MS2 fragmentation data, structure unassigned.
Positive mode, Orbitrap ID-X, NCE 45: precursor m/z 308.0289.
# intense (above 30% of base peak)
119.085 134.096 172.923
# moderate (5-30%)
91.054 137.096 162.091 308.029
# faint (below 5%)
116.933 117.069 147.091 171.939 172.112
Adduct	[M+H]+
Formula	C14H14BrNO2
Smiles	Cc1cc(C)c(NC(=O)c2ccc(Br)o2)c(C)c1
Name	5-bromo-N-mesityl-2-furamide
